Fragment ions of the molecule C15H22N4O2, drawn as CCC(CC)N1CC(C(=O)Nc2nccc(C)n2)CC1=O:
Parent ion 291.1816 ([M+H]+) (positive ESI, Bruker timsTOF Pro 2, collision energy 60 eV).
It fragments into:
30-100%: 110.0719. 5-30%: 93.0453, 122.0717. 0-5%: 66.0350, 68.0508, 84.0451, 146.0720, 164.0822.
CCS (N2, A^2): 170.9
